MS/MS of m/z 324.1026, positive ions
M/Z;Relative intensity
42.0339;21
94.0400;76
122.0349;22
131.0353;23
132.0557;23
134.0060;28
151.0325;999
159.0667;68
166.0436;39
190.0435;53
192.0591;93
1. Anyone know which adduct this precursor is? [M+H]+
2. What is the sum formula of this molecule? C15H13N7S
3. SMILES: N(C)(c1ncnc2ccsc12)C1CN(c2nccnc2C#N)C1
4. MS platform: Orbitrap ID-X
5. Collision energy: NCE 60%
